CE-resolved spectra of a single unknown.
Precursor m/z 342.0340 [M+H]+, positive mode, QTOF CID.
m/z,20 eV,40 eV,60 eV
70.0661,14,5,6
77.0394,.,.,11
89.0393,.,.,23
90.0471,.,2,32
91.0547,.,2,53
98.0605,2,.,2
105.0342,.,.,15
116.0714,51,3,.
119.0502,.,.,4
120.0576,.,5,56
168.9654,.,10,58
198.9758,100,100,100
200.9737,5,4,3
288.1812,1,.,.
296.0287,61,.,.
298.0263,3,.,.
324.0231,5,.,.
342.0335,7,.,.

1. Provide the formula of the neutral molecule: C14H16BrNO4
2. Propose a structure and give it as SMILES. COc1ccc(Br)c(CC(=O)NC2(C(=O)O)CCC2)c1
